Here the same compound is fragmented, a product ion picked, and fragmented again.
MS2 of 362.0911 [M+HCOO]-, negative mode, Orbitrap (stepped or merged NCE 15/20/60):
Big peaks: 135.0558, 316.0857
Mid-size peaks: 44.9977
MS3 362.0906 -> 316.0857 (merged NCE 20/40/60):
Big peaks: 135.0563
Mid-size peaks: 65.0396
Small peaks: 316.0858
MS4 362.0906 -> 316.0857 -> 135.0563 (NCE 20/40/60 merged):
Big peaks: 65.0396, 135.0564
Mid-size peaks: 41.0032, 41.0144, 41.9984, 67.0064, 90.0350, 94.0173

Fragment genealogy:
C17H17ClN3O4- -(CH2O2)-> C16H15ClN3O2- -(C9H8ClNO)-> C7H7N2O-
Q: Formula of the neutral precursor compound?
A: C16H16ClN3O2
Q: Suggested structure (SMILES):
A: c1(=O)cc(C2CC2)ncn1CCNC(=O)c1ccc(Cl)cc1
